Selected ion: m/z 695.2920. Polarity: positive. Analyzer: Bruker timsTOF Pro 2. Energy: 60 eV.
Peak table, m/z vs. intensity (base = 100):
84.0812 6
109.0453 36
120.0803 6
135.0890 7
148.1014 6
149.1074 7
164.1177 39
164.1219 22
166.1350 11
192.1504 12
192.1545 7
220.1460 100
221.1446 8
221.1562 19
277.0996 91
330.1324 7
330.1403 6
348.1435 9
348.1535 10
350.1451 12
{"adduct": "[2M+H]+", "formula": "C18H22ClN3O2", "name": "2-(2-chlorophenoxy)-1-[3-(5-methyl-1H-pyrazol-3-yl)piperidin-1-yl]propan-1-one", "smiles": "Cc1cc(C2CCCN(C(=O)C(C)Oc3ccccc3Cl)C2)n[nH]1"}
